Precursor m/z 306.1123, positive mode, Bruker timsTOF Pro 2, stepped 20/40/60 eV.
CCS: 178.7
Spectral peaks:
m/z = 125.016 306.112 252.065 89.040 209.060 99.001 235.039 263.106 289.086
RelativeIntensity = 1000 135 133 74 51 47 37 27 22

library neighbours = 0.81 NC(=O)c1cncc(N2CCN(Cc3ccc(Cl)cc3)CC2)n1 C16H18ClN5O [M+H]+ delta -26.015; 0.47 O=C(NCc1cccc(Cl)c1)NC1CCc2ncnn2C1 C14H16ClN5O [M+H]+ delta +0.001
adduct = [M+H]+
candidate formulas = C11H16F5NO3 (0.0 ppm), C7H15F4N7S (+1.5 ppm), C11H17ClFN5O2 (-1.5 ppm), C8H20FN3O6S (-2.2 ppm), C14H16ClN5O (+2.2 ppm); 48 CHNOPSFCl formulas within 10 ppm
formula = C14H16ClN5O
precursor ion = C14H17ClN5O+
fragments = 252.065 C10H11ClN5O+, 235.039 C10H8ClN4O+, 209.060 C9H10ClN4+, 125.016 C7H6Cl+, 89.040 C7H5+
name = 1-{1-[(4-chlorophenyl)methyl]-1H-1,2,4-triazol-3-yl}-3-(cyclopropylmethyl)urea
smiles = O=C(NCC1CC1)Nc1ncn(Cc2ccc(Cl)cc2)n1
